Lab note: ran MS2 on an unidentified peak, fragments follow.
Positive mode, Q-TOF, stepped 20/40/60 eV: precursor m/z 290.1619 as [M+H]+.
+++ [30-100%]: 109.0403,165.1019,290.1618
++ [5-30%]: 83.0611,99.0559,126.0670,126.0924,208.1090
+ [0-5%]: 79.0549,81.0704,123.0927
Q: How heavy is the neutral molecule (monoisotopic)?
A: 289.1539
Q: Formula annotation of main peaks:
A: 208.1090 C10H14N3O2+; 165.1019 C9H13N2O+; 126.0924 C7H12NO+; 126.0670 C5H8N3O+; 109.0403 C5H5N2O+; 99.0559 C4H7N2O+; 83.0611 C4H7N2+
Q: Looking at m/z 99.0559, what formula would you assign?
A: C4H7N2O+
Q: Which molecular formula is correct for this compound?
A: C14H19N5O2
Q: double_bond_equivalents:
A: 8
Q: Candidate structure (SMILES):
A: Cc1nnc(CC2CCC(NC(=O)c3ccnn3C)C2)o1
